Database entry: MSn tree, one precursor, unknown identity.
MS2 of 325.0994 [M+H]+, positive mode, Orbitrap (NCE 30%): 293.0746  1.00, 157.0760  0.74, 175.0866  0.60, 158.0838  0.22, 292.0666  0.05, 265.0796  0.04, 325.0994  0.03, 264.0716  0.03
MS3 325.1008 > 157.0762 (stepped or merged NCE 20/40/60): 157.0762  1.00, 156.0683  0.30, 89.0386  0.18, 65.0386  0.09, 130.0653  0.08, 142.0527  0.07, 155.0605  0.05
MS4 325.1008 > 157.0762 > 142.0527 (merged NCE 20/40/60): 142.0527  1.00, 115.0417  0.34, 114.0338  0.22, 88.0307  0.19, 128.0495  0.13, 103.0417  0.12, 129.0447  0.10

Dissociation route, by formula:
C18H17N2O2S+ -(C8H8O2S)-> C10H9N2+ -(CH3)-> C9H6N2+
{"formula": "C18H16N2O2S", "smiles": "COC(=O)c1ccccc1SCc1nc2ccccc2nc1C", "name": "methyl 2-{[(3-methylquinoxalin-2-yl)methyl]sulfanyl}benzoate"}
